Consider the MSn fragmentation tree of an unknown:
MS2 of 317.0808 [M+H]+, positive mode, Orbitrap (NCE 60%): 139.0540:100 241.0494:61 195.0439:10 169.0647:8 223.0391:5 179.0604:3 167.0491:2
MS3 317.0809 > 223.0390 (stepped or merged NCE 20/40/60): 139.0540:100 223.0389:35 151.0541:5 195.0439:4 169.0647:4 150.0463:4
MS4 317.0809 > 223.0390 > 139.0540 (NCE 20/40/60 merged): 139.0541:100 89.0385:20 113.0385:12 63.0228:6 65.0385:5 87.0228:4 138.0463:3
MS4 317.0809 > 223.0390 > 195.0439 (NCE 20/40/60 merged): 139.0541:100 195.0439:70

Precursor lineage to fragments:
C20H13O4+ -(C6H6O)-> C14H7O3+ -(CO)-> C13H7O2+
FORMULA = C20H12O4
SMILES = O=C(Oc1ccccc1)c1cc2c(ccc3ccccc32)oc1=O
